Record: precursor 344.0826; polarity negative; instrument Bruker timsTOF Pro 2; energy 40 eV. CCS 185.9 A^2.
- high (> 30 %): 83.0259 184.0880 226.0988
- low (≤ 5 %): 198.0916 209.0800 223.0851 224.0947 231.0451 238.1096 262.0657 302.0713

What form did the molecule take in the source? [M-H]-. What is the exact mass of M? 345.0896. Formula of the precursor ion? C15H14N5O3S-. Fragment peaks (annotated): 302.0713 C13H12N5O2S-; 184.0880 C11H10N3-; 83.0259 C3H3N2O-. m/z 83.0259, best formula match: C3H3N2O-. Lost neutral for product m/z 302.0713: C2H2O. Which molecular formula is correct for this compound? C15H15N5O3S. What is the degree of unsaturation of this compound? 11. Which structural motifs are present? benzene ring. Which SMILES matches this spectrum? Cc1nc(CS(=O)(=O)c2nc(-c3ccc4c(c3)CCC4)n[nH]2)no1.
